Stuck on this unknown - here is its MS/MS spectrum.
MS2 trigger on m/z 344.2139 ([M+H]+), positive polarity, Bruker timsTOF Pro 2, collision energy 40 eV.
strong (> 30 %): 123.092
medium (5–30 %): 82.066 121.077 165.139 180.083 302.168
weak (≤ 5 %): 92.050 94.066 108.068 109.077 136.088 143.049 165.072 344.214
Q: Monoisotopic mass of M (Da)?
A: 343.2060
Q: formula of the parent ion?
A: C20H27FN3O+
Q: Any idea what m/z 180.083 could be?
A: C10H11FNO+
Q: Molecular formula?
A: C20H26FN3O
Q: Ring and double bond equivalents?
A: 9
Q: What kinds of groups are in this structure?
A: secondary amine; benzene ring; pyridine; aryl fluoride
Q: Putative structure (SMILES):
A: c1cc(N(C)C(C)C)ncc1CNC1CCCOc2c(F)cccc21
